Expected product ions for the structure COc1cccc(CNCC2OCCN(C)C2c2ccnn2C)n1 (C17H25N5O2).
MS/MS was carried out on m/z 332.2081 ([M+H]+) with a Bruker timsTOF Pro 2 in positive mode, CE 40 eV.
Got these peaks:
strong (>30%): 122.061 [C7H8NO+] 151.087 [C8H11N2O+]
medium (5-30%): 125.072 [C6H9N2O+]
weak (<5%): 77.039 [C6H5+] 94.066 [C6H8N+] 112.076 [C6H10NO+] 140.071
